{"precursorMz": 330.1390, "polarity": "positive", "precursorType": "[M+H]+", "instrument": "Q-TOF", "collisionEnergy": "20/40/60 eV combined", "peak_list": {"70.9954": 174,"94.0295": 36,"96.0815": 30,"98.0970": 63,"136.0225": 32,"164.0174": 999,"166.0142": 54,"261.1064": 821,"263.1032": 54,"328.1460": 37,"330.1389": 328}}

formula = C16H19N5OS
smiles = c1coc(-c2nc(CN3CCCCC3Cn3cncn3)cs2)c1
